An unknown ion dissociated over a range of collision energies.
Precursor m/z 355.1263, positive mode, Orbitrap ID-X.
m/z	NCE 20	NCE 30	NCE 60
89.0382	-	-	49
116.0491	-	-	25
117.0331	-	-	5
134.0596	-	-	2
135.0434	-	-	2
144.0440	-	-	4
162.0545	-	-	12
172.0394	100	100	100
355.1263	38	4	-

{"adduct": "[M+H]+", "fragments": "172.0394 C10H6NO2+, 116.0491 C8H6N+, 89.0382 C7H5+", "formula": "C17H17F3N2O3", "smiles": "O=C(c1ccc(-c2cnco2)cc1)N1CCCC(O)(C(F)(F)F)CC1"}
